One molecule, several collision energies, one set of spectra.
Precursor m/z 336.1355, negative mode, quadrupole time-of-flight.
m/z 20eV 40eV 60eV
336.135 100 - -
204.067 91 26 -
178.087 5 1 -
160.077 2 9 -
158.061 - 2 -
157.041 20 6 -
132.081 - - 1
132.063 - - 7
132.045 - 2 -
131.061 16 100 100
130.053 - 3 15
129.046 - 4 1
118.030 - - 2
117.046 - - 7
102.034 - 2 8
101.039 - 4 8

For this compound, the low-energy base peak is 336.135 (C19H18N3O3-) and the high-energy base peak is 131.061 (C8H7N2-).
- Fragmented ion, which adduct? [M-H]-
- Assign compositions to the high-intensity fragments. 204.067 C11H10NO3-, 157.041 C9H5N2O-, 131.061 C8H7N2-, 130.053 C8H6N2-
- Neutral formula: C19H19N3O3
- Can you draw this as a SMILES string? CC(Cc1ccc(NC(=O)Cc2n[nH]c3ccccc23)cc1)C(=O)O
